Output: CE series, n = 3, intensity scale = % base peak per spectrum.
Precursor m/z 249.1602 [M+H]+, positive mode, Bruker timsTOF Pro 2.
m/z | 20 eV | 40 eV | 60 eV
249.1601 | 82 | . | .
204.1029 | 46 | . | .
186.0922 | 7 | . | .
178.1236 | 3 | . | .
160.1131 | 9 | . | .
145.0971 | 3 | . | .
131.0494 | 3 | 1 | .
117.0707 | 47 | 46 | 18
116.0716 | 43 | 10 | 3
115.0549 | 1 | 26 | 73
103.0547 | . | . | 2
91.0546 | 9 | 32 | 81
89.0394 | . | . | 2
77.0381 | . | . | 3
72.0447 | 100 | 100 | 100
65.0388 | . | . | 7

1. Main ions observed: 204.1029 C12H14NO2+, 117.0707 C9H9+, 116.0716 C5H10NO2+, 115.0549 C9H7+, 91.0546 C7H7+, 72.0447 C3H6NO+
2. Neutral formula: C14H20N2O2
3. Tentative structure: CN(C)C(=O)N1CCOC(Cc2ccccc2)C1
